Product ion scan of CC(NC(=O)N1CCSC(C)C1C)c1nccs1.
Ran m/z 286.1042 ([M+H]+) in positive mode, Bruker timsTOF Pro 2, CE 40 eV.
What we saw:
#MZ intensity annotation
76.022 5 C2H6NS+
87.027 24 C4H7S+
102.038 3 C4H8NS+
104.017 5 C3H6NOS+
112.022 100 C5H6NS+
114.018 6
115.058 13 C6H11S+
132.085 6 C6H14NS+
155.028 5 C6H7N2OS+
CCS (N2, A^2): 165.7
